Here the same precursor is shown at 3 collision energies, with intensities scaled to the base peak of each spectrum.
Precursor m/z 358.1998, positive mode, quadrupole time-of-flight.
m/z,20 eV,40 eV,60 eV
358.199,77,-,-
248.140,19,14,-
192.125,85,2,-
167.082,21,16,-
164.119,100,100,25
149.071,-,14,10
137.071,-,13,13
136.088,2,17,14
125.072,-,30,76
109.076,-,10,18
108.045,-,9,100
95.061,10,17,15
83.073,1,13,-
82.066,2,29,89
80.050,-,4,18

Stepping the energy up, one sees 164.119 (C9H14N3+) lose its lead to 108.045 (C6H6NO+).
adduct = [M+H]+
fragments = 248.140 C13H18N3O2+, 192.125 C9H14N5+, 167.082 C8H11N2O2+, 164.119 C9H14N3+, 149.071 C8H9N2O+, 137.071 C7H9N2O+, 125.072 C6H9N2O+, 109.076 C6H9N2+
formula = C17H23N7O2
smiles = n1nc(CN2CCC(Oc3ccnc(CNC(C)=O)c3)C2)n(C2CC2)n1
